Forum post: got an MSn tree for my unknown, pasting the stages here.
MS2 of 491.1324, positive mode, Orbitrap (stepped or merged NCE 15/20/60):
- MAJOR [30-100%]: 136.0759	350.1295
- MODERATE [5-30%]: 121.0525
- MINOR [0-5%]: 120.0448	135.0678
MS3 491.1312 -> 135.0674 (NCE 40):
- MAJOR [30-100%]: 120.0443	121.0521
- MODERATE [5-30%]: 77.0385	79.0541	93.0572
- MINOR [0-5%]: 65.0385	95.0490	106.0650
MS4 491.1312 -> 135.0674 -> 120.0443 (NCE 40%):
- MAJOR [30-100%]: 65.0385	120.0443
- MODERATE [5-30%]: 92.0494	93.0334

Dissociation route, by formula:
C23H27N2O6S2+ -(C15H18NO5S2)-> C8H9NO+ -(CH3)-> C7H6NO+
1. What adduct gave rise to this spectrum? [M+H]+
2. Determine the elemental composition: C23H26N2O6S2
3. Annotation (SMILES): COc1ccccc1N(CC(O)CN(c1ccccc1)S(C)(=O)=O)S(=O)(=O)c1ccccc1
